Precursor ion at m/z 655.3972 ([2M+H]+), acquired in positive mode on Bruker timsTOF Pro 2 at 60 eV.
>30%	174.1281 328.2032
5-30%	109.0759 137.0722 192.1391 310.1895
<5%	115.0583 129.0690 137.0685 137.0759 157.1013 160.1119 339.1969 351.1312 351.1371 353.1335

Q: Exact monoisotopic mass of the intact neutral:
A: 327.1947
Q: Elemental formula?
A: C19H25N3O2
Q: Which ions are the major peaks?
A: 328.2032 C19H26N3O2+, 192.1391 C12H18NO+, 174.1281 C12H16N+
Q: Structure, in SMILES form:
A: Cc1n[nH]c(C)c1CC(=O)N1CCCC(CO)(c2ccccc2)C1
